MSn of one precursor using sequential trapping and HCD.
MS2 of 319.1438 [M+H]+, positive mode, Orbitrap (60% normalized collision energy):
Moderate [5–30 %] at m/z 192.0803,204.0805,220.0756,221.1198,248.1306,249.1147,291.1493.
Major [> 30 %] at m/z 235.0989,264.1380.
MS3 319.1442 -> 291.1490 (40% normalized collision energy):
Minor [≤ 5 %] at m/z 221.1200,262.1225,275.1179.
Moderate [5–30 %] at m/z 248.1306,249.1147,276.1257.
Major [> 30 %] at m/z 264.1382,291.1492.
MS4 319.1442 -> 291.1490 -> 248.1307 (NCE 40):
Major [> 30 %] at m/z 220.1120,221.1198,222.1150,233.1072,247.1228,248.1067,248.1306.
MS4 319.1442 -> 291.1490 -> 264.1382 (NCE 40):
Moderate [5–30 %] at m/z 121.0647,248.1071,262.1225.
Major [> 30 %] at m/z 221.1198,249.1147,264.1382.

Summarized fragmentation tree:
C20H19N2O2+ -(CO)-> C19H19N2O+ -(C2H3O)-> C17H16N2+
C20H19N2O2+ -(CO)-> C19H19N2O+ -(CHN)-> C18H18NO+
- Anyone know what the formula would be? C20H18N2O2
- Identify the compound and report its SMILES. c1(-c2cccc(OC)c2)cc(C(=O)NC2CC2)c2ccccc2n1
